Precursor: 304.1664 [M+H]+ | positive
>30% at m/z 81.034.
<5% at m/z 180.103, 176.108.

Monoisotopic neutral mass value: 303.1583
Formulas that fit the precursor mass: C9H21N9OS (+0.5 ppm), C16H21N3O3 (+2.7 ppm), C10H23F2N3O5 (-4.8 ppm), C16H21F4N (-6.2 ppm), C16H24ClF2N (+8.5 ppm); 20 CHNOPSFCl formulas within 10 ppm
Give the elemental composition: C16H21N3O3
In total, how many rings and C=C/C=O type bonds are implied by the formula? 8
Which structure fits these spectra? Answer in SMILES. OC1(Cc2nc(C3CC3)no2)CCCN(Cc2ccco2)C1
Instrument: Bruker timsTOF Pro 2
Energy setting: 40 eV
Collision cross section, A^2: 171.5
